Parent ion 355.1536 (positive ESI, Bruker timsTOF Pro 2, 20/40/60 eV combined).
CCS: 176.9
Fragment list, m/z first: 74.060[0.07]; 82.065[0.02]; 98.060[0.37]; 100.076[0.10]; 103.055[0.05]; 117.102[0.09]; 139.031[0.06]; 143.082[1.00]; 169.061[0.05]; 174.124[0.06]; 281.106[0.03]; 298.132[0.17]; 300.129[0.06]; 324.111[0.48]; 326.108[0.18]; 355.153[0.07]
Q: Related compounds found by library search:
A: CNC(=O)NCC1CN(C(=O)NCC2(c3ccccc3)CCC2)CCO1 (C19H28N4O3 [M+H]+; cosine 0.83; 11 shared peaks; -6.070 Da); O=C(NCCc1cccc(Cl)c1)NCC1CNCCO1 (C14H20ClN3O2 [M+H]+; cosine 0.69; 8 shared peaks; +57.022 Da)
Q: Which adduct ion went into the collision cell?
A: [M+H]+
Q: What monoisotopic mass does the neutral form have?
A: 354.1459
Q: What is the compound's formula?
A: C16H23ClN4O3
Q: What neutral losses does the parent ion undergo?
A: CH5N (methylamine) to 324.111
Q: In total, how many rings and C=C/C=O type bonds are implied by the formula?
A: 7
Q: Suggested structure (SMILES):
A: CNC(=O)NCC1CN(C(=O)NCCc2cccc(Cl)c2)CCO1
